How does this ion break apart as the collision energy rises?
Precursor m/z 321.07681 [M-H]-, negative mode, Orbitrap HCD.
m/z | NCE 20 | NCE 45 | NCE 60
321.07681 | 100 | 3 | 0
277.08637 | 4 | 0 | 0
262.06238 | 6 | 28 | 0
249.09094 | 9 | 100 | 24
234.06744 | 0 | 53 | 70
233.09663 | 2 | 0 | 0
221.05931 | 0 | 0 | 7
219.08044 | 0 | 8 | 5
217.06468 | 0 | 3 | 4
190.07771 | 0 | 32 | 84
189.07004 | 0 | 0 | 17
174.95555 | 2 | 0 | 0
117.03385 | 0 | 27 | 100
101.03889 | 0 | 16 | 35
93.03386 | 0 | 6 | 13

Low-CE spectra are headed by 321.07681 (C19H13O5-); high-CE spectra are headed by 117.03385 (C8H5O-).
Question: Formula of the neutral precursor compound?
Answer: C19H14O5
Question: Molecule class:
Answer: Dihydrofurans
Question: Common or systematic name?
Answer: vulpinic acid
Question: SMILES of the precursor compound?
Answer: COC(=O)C(=C1OC(=O)C(c2ccccc2)=C1O)c1ccccc1
Question: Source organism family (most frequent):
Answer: Parmeliaceae
